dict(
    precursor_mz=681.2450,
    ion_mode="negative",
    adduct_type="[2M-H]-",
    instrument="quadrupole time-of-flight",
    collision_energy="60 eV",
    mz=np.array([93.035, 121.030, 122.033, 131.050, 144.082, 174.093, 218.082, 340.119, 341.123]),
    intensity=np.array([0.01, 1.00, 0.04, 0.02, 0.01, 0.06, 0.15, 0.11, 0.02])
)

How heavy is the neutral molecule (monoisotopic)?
341.1263
Formula, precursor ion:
C38H37N2O10-
Major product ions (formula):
340.119 C19H18NO5-; 218.082 C12H12NO3-; 174.093 C11H12NO-; 121.030 C7H5O2-
What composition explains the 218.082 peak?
C12H12NO3-
Neutral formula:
C19H19NO5
Ring/double-bond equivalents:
11
Contained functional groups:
carboxylic acid, amide, phenol, benzene ring
What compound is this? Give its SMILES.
O=C(O)c1ccccc1CCC(=O)N1CCOc2cc(O)ccc2C1
